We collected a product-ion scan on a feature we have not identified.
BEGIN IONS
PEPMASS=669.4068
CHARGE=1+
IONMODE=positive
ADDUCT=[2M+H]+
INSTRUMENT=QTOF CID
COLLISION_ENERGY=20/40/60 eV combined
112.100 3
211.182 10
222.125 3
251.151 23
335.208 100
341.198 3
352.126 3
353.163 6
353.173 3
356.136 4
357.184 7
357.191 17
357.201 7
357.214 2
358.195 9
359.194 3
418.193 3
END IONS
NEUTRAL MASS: 334.2005
PRECURSOR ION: C34H53N8O6+
FORMULA: C17H26N4O3
GROUPS: amide; methoxy; pyrrolidine; pyrazole
SMILES: COc1cc(C(=O)N2CCC3(CCN(C(=O)CC(C)C)C3)C2)n[nH]1
